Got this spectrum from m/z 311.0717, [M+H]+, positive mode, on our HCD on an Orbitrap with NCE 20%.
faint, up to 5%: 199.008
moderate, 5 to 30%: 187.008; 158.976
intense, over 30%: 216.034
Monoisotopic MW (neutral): 310.0640
Interpreted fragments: 216.034 C10H12Cl2N+, 187.008 C9H9Cl2+, 158.976 C7H5Cl2+
So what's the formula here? C15H16Cl2N2O
double_bond_equivalents: 8
Substructures: secondary amine; benzene ring; pyridine; aryl chloride
Which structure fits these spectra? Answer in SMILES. C(C)(CNCc1ccc(Cl)c(Cl)c1)Oc1ccccn1
